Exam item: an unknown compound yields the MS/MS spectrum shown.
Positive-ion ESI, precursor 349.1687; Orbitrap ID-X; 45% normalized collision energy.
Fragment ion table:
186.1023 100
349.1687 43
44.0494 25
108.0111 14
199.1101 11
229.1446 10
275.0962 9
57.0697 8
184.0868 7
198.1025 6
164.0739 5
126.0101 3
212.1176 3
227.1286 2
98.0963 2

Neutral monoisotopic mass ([M+H]+): 349.1687 - 1.0073 = 348.1614 Da
There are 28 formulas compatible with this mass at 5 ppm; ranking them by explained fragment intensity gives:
C17H24N4O2S -1.6 ppm, 100%
C15H18F2N8 -2.4 ppm, 94%
C10H21FN10OS +2.8 ppm, 93%
C17H21FN4O3 +4.8 ppm, 93%
C17H21F5N2 -3.1 ppm, 87%
Assigned: C17H24N4O2S; ppm error -1.6; rings + double bonds 8.
Fragment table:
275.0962 C13H15N4OS+, loss of C4H10O
229.1446 C13H17N4+, loss of C4H8O2S
199.1101 C12H13N3+, loss of C5H12NO2S
198.1025 C12H12N3+, loss of C5H13NO2S
186.1023 C11H12N3+, loss of C6H13NO2S
184.0868 C11H10N3+, loss of C6H15NO2S
108.0111 C2H6NO2S+, loss of C15H19N3
57.0697 C4H9+, loss of C13H16N4O2S; butyl cation
44.0494 C2H6N+, loss of C15H19N3O2S
Our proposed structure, C(Cn1nc(-c2ccccn2)cc1C1CC1)NS(=O)(=O)CCCC, matches the formula C17H24N4O2S.
